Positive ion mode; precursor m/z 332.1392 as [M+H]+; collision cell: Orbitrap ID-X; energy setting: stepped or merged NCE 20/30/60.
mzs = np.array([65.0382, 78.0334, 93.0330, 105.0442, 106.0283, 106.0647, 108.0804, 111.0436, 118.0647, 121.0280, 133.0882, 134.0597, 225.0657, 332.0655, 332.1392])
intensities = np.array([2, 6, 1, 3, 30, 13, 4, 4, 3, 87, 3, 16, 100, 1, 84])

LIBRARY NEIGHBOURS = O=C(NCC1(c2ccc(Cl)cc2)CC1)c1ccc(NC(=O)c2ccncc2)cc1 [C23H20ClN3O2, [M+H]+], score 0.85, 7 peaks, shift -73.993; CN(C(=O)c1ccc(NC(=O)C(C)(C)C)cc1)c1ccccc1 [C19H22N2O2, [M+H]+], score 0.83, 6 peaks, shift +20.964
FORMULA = C20H17N3O2
PRECURSOR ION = C20H18N3O2+
FRAGMENTS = 225.0657 C13H9N2O2+, 134.0597 C8H8NO+, 106.0283 C6H4NO+
SMILES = CN(C(=O)c1ccc(NC(=O)c2ccncc2)cc1)c1ccccc1
